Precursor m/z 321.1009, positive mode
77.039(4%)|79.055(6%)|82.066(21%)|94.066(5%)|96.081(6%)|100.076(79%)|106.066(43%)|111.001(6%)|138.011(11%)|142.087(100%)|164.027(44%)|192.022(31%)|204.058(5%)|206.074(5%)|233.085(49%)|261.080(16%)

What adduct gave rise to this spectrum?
[M+H]+
Possible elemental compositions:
C16H17ClN2O3 (+2.7 ppm), C12H18F5O2P (-8.9 ppm), C9H22ClFN4OS2 (+8.9 ppm); 76 CHNOPSFCl formulas within 10 ppm
Give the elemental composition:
C16H17ClN2O3
rdbe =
9
Predicted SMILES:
O=C(O)CC1CCCN1Cc1cc(-c2ccc(Cl)cc2)no1
Which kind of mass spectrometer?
Bruker timsTOF Pro 2
Collision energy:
40 eV
CCS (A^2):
178.9
